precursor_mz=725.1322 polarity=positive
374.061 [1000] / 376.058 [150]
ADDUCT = [2M+Na]+
FORMULA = C15H17N3O3S2
INSTRUMENT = Bruker timsTOF Pro 2
COLLISION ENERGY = 20/40/60 eV combined
CCS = 255.3
